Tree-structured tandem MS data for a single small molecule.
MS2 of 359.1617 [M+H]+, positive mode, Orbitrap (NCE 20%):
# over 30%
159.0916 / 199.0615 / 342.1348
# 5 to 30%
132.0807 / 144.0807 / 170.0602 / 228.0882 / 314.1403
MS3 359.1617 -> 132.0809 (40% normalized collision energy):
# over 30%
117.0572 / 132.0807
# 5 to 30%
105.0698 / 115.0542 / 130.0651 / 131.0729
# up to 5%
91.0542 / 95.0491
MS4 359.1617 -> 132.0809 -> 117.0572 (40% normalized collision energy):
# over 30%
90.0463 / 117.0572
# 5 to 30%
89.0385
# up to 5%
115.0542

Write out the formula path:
C20H19N6O+ -(C11H9N5O)-> C9H10N+ -(CH3)-> C8H7N+
Question: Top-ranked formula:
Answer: C20H18N6O
Question: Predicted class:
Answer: Tryptamines and derivatives
Question: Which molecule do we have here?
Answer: Rhosin
Question: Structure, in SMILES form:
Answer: NC(Cc1c[nH]c2ccccc12)C(=O)NN=Cc1ccc2nccnc2c1
